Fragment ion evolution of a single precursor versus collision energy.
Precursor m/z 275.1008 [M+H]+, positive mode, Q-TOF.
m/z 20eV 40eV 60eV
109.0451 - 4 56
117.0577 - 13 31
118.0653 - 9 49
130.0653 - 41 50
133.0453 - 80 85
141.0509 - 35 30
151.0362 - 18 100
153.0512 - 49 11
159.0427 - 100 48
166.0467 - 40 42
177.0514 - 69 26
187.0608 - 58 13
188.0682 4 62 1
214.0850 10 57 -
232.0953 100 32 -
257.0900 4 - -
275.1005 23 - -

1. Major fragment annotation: 232.0953 C11H13F3NO+; 214.0850 C11H11F3N+; 188.0682 C9H9F3N+; 187.0608 C9H8F3N+; 177.0514 C11H7F2+; 166.0467 C9H6F2N+; 159.0427 C8H6F3+; 153.0512 C9H7F2+
2. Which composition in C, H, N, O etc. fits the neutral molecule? C12H13F3N2O2
3. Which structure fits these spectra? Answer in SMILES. NC(=O)N1CCOC(c2ccc(C(F)(F)F)cc2)C1
